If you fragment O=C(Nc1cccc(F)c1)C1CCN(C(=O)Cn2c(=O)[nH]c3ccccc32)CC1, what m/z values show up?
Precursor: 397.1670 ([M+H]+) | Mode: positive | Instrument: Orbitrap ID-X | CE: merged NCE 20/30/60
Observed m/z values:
397.1672 = 10 C21H22FN4O3+, 223.1243 = 96 C12H16FN2O+, 175.0503 = 16 C9H7N2O2+, 147.0550 = 100 C8H7N2O+, 119.0599 = 44 C7H7N2+, 112.0755 = 74 C6H10NO+, 84.0804 = 27 C5H10N+, 56.0492 = 5 C3H6N+
